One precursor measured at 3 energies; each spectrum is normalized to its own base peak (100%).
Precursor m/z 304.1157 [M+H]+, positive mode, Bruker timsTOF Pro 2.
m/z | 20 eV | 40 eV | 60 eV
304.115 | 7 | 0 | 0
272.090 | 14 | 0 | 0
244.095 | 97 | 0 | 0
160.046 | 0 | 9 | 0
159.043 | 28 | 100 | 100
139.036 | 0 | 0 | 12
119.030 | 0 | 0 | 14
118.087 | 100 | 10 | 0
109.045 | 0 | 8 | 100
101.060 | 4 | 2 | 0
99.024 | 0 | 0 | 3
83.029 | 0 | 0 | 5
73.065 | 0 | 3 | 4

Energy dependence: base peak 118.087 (C5H12NO2+) at low CE -> 159.043 (C8H6F3+) at high CE.
1. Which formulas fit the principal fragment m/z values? 272.090 C13H13F3NO2+, 244.095 C12H13F3NO+, 159.043 C8H6F3+, 139.036 C8H5F2+, 119.030 C8H4F+, 118.087 C5H12NO2+
2. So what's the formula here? C14H16F3NO3
3. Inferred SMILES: COC(=O)C(C)(C)NC(=O)Cc1ccc(C(F)(F)F)cc1
